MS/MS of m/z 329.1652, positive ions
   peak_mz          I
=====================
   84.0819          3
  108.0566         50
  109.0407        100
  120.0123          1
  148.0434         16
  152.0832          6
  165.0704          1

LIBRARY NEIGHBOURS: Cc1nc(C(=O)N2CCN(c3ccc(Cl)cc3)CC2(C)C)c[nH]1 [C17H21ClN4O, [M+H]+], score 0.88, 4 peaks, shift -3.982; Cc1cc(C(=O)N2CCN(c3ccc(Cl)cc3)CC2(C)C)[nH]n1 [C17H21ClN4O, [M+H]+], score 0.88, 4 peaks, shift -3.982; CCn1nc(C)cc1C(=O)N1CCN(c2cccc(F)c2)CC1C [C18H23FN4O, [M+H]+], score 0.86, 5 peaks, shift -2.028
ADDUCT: [M+H]+
FORMULA: C14H24N4O3S
SMILES: Cc1cc(C(=O)NCCN2CCCS2(=O)=O)nn1C(C)(C)C
NAME: 1-tert-butyl-N-[2-(1,1-dioxo-1lambda6,2-thiazolidin-2-yl)ethyl]-5-methyl-1H-pyrazole-3-carboxamide
INSTRUMENT: Bruker timsTOF Pro 2
COLLISION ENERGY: 60 eV
CCS: 174.5
